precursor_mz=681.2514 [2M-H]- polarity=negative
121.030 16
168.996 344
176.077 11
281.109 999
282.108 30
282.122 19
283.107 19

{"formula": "C16H23NO5S", "fragments": "168.996 C7H5O3S-", "smiles": "COc1ccc(CC(=O)O)cc1S(=O)(=O)N1CCCC1C(C)C", "instrument": "Bruker timsTOF Pro 2", "collision_energy": "60 eV", "ccs": "248.4"}
